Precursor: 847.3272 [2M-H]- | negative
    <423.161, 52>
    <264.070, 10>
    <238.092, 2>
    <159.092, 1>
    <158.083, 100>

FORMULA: C20H28N2O6S
GROUPS: carboxylic acid, amide, sulfonamide, benzene ring, piperidine
SMILES: c1cc(CC(=O)NC2(CC(=O)O)CCOCC2)ccc1S(=O)(=O)N1CCCCC1
INSTRUMENT: Bruker timsTOF Pro 2
COLLISION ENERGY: 60 eV
CCS: 274.9
